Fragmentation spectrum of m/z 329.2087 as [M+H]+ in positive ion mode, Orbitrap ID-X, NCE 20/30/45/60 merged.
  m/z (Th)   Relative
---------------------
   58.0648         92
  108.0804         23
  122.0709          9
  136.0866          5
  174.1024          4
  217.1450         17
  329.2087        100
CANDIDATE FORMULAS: C17H24N6O (+0.8 ppm), C13H29FN2O6 (+1.4 ppm), C17H32N2S2 (+2.2 ppm), C16H29ClN4O (-4.8 ppm), C12H24F4N6 (+4.8 ppm); 13 CHNOPSFCl formulas within 5 ppm
FORMULA: C17H24N6O
PRECURSOR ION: C17H25N6O+
SMILES: Cc1ccc(N2CC3CN(Cc4nc(C(C)C)no4)CC3C2)nn1
